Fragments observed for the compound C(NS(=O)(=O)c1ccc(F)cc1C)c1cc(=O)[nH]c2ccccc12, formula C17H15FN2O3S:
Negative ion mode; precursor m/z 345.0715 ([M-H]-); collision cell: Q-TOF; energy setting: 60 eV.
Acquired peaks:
+++ [>30%] at m/z 109.046 [C7H6F-],116.051 [C8H6N-],144.045 [C9H6NO-].
++ [5-30%] at m/z 79.980 [H2NO2S-],89.039 [C7H5-],124.057,169.041,173.007 [C7H6FO2S-],188.018.
+ [<5%] at m/z 77.966 [NO2S-],78.973 [HNO2S-],125.041.
Collision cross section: 173.6
